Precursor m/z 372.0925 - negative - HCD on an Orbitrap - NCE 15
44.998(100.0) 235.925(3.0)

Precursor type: [M+HCOO]-. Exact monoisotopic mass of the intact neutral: 327.0943. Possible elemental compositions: C13H12F3N5O2 (0.0 ppm), C9H18ClN5O6 (-0.8 ppm), C12H23Cl2N3OS (+1.2 ppm); 31 CHNOPSFCl formulas within 5 ppm. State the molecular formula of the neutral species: C13H12F3N5O2. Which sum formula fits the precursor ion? C14H13F3N5O4-. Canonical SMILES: Cn1cc(C(=O)N2CC(Oc3ccnc(C(F)(F)F)c3)C2)nn1. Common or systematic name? 4-{[1-(1-methyl-1H-1,2,3-triazole-4-carbonyl)azetidin-3-yl]oxy}-2-(trifluoromethyl)pyridine.
